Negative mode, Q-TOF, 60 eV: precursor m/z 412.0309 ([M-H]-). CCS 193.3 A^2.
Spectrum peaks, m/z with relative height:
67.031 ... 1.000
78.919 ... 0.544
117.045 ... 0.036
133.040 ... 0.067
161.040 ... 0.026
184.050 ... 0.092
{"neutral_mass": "413.0375", "fragments": "184.050 C10H6N3O-; 78.919 Br-; 67.031 C3H3N2-", "formula": "C19H16BrN3O3", "rdbe": "13", "smiles": "CCOC(=O)c1ccc(-n2ccnc2)c(NC(=O)c2cccc(Br)c2)c1", "name": "ethyl 3-(3-bromobenzamido)-4-(1H-imidazol-1-yl)benzoate"}
